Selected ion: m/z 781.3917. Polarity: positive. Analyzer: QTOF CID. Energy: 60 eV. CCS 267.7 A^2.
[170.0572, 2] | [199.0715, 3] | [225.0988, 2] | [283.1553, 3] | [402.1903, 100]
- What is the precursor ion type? [2M+Na]+
- What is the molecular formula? C21H25N5O2
- Main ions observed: 402.1903 C21H25N5NaO2+
- Give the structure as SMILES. Cc1c(-c2cc(CN3CCCC(C(=O)Nc4ccccc4)C3)on2)cnn1C
